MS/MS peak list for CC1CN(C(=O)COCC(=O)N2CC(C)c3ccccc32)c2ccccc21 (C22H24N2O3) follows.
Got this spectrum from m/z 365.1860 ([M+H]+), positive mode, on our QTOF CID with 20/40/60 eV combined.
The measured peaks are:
{"Mz": [91.054,117.058,118.066,130.066,131.073,144.081,146.097,174.092,204.102,232.097,365.186], "intensity": [5,8,12,5,9,2,100,3,71,43,7], "annotation": ["C7H7+","C8H7N+","C8H8N+","C9H8N+","C9H9N+","C10H10N+","C10H12N+","C11H12NO+","C12H14NO2+","C13H14NO3+","C22H25N2O3+"]}
